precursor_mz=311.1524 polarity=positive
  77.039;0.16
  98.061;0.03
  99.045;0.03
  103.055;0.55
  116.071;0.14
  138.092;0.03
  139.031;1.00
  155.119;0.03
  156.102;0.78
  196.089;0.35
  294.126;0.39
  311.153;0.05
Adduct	[M+H]+
Formula	C16H23ClN2O2
Diagnostic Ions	77.039 = phenyl
Smiles	CC(c1ccccc1Cl)N(C(=O)CC(CN)CO)C1CC1
Instrument	Bruker timsTOF Pro 2
Collision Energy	20/40/60 eV combined
Ccs	170.9
